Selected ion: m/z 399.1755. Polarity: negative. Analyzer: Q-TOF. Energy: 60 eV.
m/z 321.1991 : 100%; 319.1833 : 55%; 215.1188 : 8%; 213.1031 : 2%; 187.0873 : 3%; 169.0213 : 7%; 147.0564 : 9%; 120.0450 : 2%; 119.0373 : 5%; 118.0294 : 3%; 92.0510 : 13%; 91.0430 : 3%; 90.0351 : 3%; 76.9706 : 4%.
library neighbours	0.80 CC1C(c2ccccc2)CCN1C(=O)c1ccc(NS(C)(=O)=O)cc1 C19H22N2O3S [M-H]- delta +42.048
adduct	[M-H]-
formula	C22H28N2O3S
smiles	Cc1ccc(CCC2CCN(C(=O)c3ccc(NS(C)(=O)=O)cc3)CC2)cc1
